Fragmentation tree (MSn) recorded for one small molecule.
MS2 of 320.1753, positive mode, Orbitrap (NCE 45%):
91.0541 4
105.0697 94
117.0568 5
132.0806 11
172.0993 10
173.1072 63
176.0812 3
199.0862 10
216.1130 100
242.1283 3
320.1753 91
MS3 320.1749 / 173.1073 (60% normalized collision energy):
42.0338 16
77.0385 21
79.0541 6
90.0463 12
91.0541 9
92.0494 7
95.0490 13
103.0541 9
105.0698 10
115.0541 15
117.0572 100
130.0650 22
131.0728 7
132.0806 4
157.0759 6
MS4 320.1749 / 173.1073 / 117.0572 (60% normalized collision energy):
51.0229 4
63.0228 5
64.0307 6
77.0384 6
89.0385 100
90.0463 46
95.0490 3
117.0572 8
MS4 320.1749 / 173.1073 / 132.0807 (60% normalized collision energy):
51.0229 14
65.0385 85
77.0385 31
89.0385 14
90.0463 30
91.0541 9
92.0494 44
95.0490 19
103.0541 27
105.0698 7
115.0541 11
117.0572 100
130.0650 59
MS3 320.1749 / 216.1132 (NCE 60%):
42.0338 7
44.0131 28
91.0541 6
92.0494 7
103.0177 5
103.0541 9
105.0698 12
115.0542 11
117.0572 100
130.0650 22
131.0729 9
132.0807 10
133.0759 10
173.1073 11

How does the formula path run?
C20H22N3O+, minus C9H9NO gives C11H13N2+, minus C3H6N gives C8H7N+
C20H22N3O+, minus C9H9NO gives C11H13N2+, minus C2H3N gives C9H10N+
C20H22N3O+, minus C8H8 gives C12H14N3O+
- State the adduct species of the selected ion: [M+H]+
- From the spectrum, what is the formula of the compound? C20H21N3O
- Top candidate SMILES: Cc1cc(C)n(-c2ccc(C(=O)NC(C)c3ccccc3)cc2)n1
